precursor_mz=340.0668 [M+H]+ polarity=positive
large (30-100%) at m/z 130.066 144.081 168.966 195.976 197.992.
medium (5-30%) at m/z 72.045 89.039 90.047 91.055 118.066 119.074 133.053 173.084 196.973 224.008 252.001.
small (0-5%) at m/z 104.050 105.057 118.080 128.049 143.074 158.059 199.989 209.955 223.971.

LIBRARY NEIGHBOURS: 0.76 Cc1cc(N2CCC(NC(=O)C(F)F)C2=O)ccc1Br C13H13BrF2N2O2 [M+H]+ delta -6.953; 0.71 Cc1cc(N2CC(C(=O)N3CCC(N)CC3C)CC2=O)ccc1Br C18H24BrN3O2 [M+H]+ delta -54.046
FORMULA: C14H18BrN3O2
FRAGMENTS: 197.992 C8H9BrN+, 195.976 C8H7BrN+, 168.966 C7H6Br+, 144.081 C10H10N+, 130.066 C9H8N+
SMILES: Cc1cc(N2CCC(NC(=O)N(C)C)C2=O)ccc1Br
INSTRUMENT: Bruker timsTOF Pro 2
COLLISION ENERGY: 60 eV
CCS: 174.6
